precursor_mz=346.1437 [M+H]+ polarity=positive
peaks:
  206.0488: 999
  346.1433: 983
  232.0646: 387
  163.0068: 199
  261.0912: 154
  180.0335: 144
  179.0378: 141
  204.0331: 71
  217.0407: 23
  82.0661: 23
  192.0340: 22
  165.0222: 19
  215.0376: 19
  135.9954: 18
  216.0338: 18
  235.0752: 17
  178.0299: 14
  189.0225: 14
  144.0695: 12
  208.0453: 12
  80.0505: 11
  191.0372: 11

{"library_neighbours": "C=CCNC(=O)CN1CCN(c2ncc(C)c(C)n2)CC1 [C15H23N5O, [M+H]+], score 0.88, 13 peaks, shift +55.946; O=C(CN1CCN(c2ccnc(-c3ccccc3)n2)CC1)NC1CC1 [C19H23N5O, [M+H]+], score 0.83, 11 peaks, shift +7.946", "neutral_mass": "345.1356", "formula": "C17H20ClN5O", "precursor_ion": "C17H21ClN5O+", "smiles": "O=C(CN1CCN(c2ccc3cc(Cl)cnc3n2)CC1)NC1CC1", "name": "2-[4-(6-chloro-1,8-naphthyridin-2-yl)piperazin-1-yl]-N-cyclopropylacetamide", "instrument": "Bruker timsTOF Pro 2", "collision_energy": "20/40/60 eV combined", "ccs": "186.3"}
